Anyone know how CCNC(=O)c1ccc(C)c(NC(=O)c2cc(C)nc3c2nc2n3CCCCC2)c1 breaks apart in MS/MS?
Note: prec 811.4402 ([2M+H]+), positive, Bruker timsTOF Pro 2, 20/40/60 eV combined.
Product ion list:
161.1076/2% <C10H13N2+> | 228.1140/14% <C13H14N3O+> | 361.1672/7% <C21H21N4O2+> | 388.2154/5% <C23H26N5O+> | 406.2252/100% <C23H28N5O2+>
